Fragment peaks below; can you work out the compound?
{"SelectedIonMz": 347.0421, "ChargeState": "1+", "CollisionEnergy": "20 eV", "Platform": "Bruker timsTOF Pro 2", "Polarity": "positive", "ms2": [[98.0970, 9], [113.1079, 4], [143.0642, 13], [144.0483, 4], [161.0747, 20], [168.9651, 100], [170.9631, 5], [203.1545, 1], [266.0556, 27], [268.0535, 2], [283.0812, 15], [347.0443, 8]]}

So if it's [M+H]+, the molecule itself is 347.0421 - 1.0073 = 346.0348 Da.
Allowing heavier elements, C13H19BrN2O2S fits at -0.7 ppm (RDBE 5).
Main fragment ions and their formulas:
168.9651 C7H6Br+, loss of C6H14N2O2S
161.0747 C6H13N2OS+, loss of C7H7BrO
144.0483 C6H10NOS+, loss of C7H10BrNO
143.0642 C6H11N2S+, loss of C7H9BrO2
113.1079 C6H13N2+, loss of C7H7BrO2S
98.0970 C6H12N+, loss of C7H8BrNO2S
Each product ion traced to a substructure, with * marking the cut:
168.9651 *Cc1ccc(Br)cc1
113.1079 *N1CCC(N)CC1C
The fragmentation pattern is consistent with CC1CC(N)CCN1S(=O)(=O)Cc1ccc(Br)cc1, formula C13H19BrN2O2S.
